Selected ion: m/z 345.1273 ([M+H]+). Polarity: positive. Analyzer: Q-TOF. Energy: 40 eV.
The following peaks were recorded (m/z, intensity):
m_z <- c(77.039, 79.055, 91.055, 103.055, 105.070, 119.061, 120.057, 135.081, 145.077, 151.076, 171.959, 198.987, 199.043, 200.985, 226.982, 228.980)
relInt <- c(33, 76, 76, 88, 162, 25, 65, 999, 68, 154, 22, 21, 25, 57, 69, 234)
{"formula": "C18H20N2O3S", "smiles": "COc1cc(C)c(S(=O)(=O)N2CCN=C2c2ccccc2)cc1C"}
